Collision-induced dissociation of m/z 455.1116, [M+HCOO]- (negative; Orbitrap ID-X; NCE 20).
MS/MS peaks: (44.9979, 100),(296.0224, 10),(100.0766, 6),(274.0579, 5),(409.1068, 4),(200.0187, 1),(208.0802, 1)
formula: C19H23FN2O3S2
smiles: CC(C)(C)C(=O)NCCc1ccc(S(=O)(=O)N2CCc3cc(F)ccc32)s1
